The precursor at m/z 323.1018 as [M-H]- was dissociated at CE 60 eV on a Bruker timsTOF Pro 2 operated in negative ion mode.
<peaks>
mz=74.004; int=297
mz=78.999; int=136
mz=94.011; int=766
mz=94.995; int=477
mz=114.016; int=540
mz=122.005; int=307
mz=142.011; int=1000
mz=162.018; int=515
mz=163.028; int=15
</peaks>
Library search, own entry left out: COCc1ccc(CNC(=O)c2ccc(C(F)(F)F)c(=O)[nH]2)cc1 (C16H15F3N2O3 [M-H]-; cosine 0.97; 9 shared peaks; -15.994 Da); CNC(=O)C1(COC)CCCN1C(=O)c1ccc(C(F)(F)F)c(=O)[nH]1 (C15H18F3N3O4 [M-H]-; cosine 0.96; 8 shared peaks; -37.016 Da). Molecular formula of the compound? C16H15F3N2O2. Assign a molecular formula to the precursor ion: C16H14F3N2O2-. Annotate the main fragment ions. 162.018 C6H3F3NO-; 142.011 C6H2F2NO-; 122.005 C6HFNO-; 114.016 C5H2F2N-. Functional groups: amide; benzene ring; pyridine; trifluoromethyl. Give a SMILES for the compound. CCc1ccccc1CNC(=O)c1ccc(C(F)(F)F)c(=O)[nH]1.
